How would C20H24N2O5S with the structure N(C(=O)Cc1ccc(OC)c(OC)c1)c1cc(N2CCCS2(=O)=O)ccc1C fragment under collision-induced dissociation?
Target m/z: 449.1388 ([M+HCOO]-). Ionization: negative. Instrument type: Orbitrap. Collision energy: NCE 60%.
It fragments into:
[44.998 12]
[63.962 20] O2S-
[90.985 7] C2H3O2S-
[121.029 28] C7H5O2-
[136.052 100] C8H8O2-
[162.031 2] C9H6O3-
[168.042 3]
[311.139 3] C18H19N2O3-
